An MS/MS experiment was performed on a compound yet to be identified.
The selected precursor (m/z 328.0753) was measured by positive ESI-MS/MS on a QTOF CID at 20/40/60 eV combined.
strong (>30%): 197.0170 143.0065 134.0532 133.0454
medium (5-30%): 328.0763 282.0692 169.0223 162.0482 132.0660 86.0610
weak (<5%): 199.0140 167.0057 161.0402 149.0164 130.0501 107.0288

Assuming [M+H]+, what neutral mass results? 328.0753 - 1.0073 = 327.0680 Da.
At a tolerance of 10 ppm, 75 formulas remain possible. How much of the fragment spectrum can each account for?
C15H15ClFNO4 +2.0 ppm, 93%
C14H15FNO5P +2.6 ppm, 93%
C12H17F3NO2PS +3.2 ppm, 90%
Equal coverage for C15H15ClFNO4 and C14H15FNO5P in the MS/MS; the formula we report is C15H15ClFNO4 (+2.0 ppm, RDBE 8).
Sub-formulas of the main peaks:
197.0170 C10H7ClFO+, loss of C5H9NO3
169.0223 C9H7ClF+, loss of C6H9NO4
143.0065 C7H5ClF+, loss of C8H11NO4
134.0532 C9H7F+, loss of C6H9ClNO4
133.0454 C9H6F+, loss of C6H10ClNO4
132.0660 C5H10NO3+, loss of C10H6ClFO
86.0610 C4H8NO+, loss of C11H8ClFO3
Fragment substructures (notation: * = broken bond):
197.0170 *C(=O)C1CC1c1c(F)cccc1Cl
169.0223 *C1CC1c1c(F)cccc1Cl
143.0065 *C(*)c1c(F)cccc1Cl
134.0532 *c1cccc(F)c1C1CC1*
Formula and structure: C15H15ClFNO4; O=C(O)C1CN(C(=O)C2CC2c2c(F)cccc2Cl)CCO1
Mirror-image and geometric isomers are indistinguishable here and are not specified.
